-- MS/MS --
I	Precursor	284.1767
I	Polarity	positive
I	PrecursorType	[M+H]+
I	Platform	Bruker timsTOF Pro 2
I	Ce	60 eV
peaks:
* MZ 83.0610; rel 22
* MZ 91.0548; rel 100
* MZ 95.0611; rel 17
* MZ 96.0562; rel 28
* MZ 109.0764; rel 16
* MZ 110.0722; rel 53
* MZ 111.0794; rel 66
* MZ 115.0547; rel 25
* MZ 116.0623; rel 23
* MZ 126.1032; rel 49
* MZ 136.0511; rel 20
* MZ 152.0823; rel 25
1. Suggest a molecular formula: C17H21N3O
2. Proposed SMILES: Cc1nn(C)c(NC(=O)CC2CC2c2ccccc2)c1C
